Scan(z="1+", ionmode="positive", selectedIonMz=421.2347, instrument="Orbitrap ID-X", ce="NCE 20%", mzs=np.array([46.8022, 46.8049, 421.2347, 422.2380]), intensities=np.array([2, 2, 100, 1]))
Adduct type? [M+H]+
Mass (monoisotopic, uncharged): 420.2274
From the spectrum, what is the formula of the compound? C23H28N6O2
What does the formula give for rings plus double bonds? 13
